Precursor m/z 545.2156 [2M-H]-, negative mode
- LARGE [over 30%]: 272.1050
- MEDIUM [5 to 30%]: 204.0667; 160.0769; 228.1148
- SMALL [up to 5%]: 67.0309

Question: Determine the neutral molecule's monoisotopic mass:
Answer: 273.1113
Question: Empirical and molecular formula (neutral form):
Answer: C14H15N3O3
Question: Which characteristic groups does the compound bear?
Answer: carboxylic acid, amide, benzene ring, pyrazole
Question: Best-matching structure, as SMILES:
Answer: O=C(CCn1cccn1)NCc1cccc(C(=O)O)c1
Question: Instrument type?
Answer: Bruker timsTOF Pro 2
Question: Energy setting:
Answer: stepped 20/40/60 eV
Question: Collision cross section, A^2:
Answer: 228.3
